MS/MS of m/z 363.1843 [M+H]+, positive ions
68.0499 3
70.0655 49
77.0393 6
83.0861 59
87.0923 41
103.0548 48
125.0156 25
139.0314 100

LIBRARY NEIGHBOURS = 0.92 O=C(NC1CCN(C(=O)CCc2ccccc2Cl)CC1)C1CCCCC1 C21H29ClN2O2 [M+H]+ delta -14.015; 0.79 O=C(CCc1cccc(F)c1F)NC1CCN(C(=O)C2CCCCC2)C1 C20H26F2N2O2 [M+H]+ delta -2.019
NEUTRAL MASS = 362.1761
FORMULA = C20H27ClN2O2
PRECURSOR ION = C20H28ClN2O2+
FRAGMENTS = 139.0314 C8H8Cl+, 83.0861 C6H11+, 70.0655 C4H8N+
GROUPS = amide; benzene ring; pyrrolidine; aryl chloride
SMILES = O=C(CCc1ccccc1Cl)NC1CCN(C(=O)C2CCCCC2)C1
INSTRUMENT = Bruker timsTOF Pro 2
COLLISION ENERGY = 60 eV
CCS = 185.4
